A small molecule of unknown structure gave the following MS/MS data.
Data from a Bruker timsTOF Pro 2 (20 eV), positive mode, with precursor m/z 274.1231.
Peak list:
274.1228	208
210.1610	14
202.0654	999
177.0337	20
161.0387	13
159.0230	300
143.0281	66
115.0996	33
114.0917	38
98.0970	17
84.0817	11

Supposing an [M+H]+ ion, M works out to 274.1231 - 1.0073 = 273.1158 Da.
24 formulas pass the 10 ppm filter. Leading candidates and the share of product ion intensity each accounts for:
C11H16F5NO +2.3 ppm, 94%
C9H13F2N7O +3.1 ppm, 94%
C11H19N3O3S +4.1 ppm, 99%
C6H20ClN7OS +7.2 ppm, 92%
C12H12FN7 +7.3 ppm, 88%
The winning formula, C11H19N3O3S, shows a +4.1 ppm deviation and RDBE 4.
Interpreting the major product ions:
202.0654 C7H12N3O2S+, loss of C4H8O
159.0230 C5H7N2O2S+, loss of C6H13NO
143.0281 C5H7N2OS+, loss of C6H13NO2
115.0996 C6H13NO+, loss of C5H7N2O2S
114.0917 C6H12NO+, loss of C5H8N2O2S
Bond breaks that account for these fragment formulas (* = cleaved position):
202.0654 *CCN(*)S(=O)(=O)c1cn(C)c(C)n1
159.0230 *S(=O)(=O)c1cn(C)c(C)n1
115.0996 *N1CCOCC1(C)C
114.0917 *N1CCOCC1(C)C
Final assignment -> 4-[(1,2-dimethyl-1H-imidazol-4-yl)sulfonyl]-3,3-dimethylmorpholine, C11H19N3O3S, Cc1nc(S(=O)(=O)N2CCOCC2(C)C)cn1C
